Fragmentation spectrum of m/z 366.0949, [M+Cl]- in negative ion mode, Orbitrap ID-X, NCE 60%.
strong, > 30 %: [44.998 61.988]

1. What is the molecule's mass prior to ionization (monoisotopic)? 331.1256
2. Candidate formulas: C13H16F3N5O2 (-0.3 ppm), C11H21N7OS2 (+1.8 ppm), C8H17ClF3N9 (+2.2 ppm), C9H26N5O2PS2 (-3.2 ppm), C9H23FN5O3PS (+3.5 ppm); 26 CHNOPSFCl formulas within 5 ppm
3. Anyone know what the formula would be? C13H16F3N5O2
4. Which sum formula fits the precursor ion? C13H16ClF3N5O2-
5. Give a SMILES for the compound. COC(C(=O)NCc1cc(C(F)(F)F)nn1C)c1cnn(C)c1
